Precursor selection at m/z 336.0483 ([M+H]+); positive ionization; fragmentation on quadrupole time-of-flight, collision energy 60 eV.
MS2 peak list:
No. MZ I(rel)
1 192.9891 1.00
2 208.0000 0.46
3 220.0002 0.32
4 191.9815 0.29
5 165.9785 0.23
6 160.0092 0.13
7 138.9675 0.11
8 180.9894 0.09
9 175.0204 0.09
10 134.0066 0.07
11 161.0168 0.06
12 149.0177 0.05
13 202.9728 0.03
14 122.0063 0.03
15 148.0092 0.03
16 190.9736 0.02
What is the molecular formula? C14H13N3O3S2
Annotated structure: O=C(COC1CCOC1)Nc1nc2ccc3scnc3c2s1
